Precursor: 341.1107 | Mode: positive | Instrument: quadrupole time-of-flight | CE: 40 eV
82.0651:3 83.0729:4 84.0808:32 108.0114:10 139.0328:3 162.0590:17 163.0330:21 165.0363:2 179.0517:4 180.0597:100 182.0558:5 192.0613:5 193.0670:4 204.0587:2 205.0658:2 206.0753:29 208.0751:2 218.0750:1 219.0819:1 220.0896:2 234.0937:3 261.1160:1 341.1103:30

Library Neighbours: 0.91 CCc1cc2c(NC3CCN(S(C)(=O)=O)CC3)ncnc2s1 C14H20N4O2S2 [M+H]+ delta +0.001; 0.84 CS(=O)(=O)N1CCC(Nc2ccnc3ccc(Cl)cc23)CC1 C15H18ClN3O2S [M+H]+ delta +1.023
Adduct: [M+H]+
Formula: C14H20N4O2S2
Smiles: Cc1nc(NC2CCN(S(C)(=O)=O)CC2)c2c(C)csc2n1
